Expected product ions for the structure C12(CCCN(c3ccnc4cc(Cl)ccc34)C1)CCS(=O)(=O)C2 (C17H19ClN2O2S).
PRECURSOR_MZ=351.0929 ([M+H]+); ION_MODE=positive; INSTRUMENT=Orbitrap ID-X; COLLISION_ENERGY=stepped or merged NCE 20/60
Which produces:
Small, 0-5%:
205.0529,177.0342,79.0542
Medium, 5-30%:
203.0372,191.0372,164.0262,81.0698,67.0541
Large, 30-100%:
351.0925,259.0998,179.0371
